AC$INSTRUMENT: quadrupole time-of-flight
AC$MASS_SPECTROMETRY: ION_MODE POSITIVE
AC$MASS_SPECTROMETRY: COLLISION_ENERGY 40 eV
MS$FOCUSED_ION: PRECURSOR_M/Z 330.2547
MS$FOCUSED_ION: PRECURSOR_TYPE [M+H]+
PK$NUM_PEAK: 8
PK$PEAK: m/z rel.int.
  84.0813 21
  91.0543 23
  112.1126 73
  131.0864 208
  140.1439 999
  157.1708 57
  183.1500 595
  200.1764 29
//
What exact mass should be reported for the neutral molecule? 329.2467
Best-matching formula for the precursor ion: C20H32N3O+
m/z 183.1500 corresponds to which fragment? C10H19N2O+
Formula: C20H31N3O
Q: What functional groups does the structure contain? tertiary amine, urea, benzene ring, piperidine
What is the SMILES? CCN1CCC(CCNC(=O)NC2(C)Cc3ccccc3C2)CC1
